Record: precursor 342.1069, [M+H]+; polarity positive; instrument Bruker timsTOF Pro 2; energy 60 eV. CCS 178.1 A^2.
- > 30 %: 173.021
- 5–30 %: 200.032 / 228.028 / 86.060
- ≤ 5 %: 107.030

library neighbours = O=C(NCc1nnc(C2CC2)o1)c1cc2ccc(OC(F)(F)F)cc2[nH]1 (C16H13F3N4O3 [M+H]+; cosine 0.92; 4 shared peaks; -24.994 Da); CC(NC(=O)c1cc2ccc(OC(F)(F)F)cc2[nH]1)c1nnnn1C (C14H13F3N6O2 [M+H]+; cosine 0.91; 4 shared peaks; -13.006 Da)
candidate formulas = C15H14F3N3O3 (+2.6 ppm), C23H13F2N (-5.8 ppm), C18H19N3S2 (-7.1 ppm), C8H11F4N9O2 (+7.2 ppm), C12H18F3N3O3S (-7.3 ppm); 81 CHNOPSFCl formulas within 10 ppm
formula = C15H14F3N3O3
smiles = CNC(=O)C1CN(C(=O)c2cc3ccc(OC(F)(F)F)cc3[nH]2)C1
